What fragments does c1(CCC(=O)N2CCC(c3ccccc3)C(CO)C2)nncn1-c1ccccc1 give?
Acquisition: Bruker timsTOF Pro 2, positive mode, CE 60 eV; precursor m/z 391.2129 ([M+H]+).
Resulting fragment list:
77.0394:5 91.0554:3 104.0504:6 115.0549:2 117.0705:5 118.0658:4 119.0607:3 128.0504:6 130.0659:7 131.0612:34 145.0767:4 146.0725:46 157.0640:2 158.0720:51 172.0879:91 200.0826:100
CCS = 197.5
